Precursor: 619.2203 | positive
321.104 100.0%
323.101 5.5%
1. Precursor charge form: [2M+Na]+
2. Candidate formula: C14H19FN2O2S
3. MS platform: Bruker timsTOF Pro 2
4. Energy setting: 40 eV
5. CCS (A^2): 253.0
